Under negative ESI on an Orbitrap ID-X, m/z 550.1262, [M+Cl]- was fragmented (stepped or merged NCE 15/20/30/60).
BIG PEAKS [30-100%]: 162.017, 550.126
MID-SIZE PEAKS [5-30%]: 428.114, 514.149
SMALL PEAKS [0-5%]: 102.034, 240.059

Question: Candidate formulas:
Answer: C16H32F2NO13P (-2.2 ppm), C20H28Cl2FN9S (+3.6 ppm), C27H25ClF3N3O2 (-3.8 ppm), C24H28F3NO6S (-4.2 ppm); 207 CHNOPSFCl formulas within 5 ppm
Question: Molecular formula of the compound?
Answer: C27H25ClF3N3O2
Question: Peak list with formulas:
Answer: 514.149 C27H24ClF3N3O2-; 162.017 C6H3F3NO-; 102.034 C7H4N-
Question: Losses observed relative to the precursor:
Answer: ClH (hydrogen chloride) to 514.149
Question: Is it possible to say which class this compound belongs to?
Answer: Phenylpropanoids and polyketides / Stilbenes
Question: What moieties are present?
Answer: amide; nitrile; benzene ring; pyridine; trifluoromethyl; aryl chloride
Question: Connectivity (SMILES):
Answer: CC(NC(=O)C(C)(C)Oc1ccc(C(F)(F)F)cn1)C(Cc1ccc(Cl)cc1)c1cccc(C#N)c1
